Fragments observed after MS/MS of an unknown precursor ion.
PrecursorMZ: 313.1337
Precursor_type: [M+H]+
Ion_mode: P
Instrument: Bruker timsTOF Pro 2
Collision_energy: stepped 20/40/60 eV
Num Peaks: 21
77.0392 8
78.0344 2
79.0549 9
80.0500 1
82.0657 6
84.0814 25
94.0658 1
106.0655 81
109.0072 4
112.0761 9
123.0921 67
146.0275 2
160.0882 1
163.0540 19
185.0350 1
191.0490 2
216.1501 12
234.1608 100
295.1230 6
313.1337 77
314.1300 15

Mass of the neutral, [M+H]+ basis: 313.1337 - 1.0073 = 312.1264 Da
Of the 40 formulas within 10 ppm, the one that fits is C13H20N4O3S (+2.6 ppm, RDBE 6).
Here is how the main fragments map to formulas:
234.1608 C13H20N3O+, loss of HNO2S
216.1501 C13H18N3+, loss of H3NO3S
123.0921 C7H11N2+, loss of C6H10N2O3S
112.0761 C6H10NO+, loss of C7H11N3O2S
106.0655 C7H8N+, loss of C6H13N3O3S
84.0814 C5H10N+, loss of C8H11N3O3S; tetrahydropyridinium (piperidine type)
82.0657 C5H8N+, loss of C8H13N3O3S
79.0549 C6H7+, loss of C7H14N4O3S
77.0392 C6H5+, loss of C7H16N4O3S
Which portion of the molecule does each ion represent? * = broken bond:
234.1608 *N1CCC(C(=O)NCc2ncccc2C)CC1
123.0921 *NCc1ncccc1C
112.0761 *C(=O)C1CCN(*)CC1
106.0655 *Cc1ncccc1C
Match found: C13H20N4O3S / c1ccnc(CNC(=O)C2CCN(S(N)(=O)=O)CC2)c1C
Some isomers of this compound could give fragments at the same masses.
